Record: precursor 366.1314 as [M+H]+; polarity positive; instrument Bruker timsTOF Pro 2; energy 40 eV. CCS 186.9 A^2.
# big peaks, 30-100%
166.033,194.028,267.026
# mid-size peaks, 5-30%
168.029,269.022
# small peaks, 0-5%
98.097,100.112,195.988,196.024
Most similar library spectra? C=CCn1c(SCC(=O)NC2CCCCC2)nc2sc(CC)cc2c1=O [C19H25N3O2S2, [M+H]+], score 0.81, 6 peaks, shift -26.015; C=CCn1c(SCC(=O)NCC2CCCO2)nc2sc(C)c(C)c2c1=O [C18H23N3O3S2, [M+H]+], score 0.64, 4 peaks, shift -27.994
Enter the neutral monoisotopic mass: 365.1232
Molecular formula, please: C17H23N3O2S2
Which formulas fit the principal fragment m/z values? 267.026 C11H11N2O2S2+; 98.097 C6H12N+
What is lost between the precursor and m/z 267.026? C6H13N
Determine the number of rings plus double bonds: 8
Functional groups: amide; thioether; thiophene; pyrimidine
SMILES: C1CCCCN(C(=O)CSc2nc3sc(C)c(C)c3c(=O)n2C)C1
Putative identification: 2-{[2-(azepan-1-yl)-2-oxoethyl]sulfanyl}-3,5,6-trimethyl-3H,4H-thieno[2,3-d]pyrimidin-4-one
